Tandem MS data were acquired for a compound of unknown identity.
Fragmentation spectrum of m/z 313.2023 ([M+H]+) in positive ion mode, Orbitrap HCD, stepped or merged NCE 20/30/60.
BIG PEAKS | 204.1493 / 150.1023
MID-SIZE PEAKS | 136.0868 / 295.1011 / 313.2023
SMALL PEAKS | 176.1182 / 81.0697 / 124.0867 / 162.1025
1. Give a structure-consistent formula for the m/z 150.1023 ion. C8H12N3+
2. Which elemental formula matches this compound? C18H24N4O
3. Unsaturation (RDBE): 9
4. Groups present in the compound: aniline nitrogen, pyridine, piperidine, pyrimidine
5. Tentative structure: Cc1cccc(OCC2CCCN(c3nc(C)cc(C)n3)C2)n1
